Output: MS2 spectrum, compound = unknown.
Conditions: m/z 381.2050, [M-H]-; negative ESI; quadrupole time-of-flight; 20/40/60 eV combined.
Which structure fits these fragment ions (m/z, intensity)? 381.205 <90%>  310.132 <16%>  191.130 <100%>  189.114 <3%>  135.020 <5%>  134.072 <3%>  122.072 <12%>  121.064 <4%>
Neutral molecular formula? C20H26N6O2. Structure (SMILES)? O=C(c1c[nH]c(C(=O)N2CCCC2)c1)N1CCCC(c2n[nH]c(C3CC3)n2)C1.
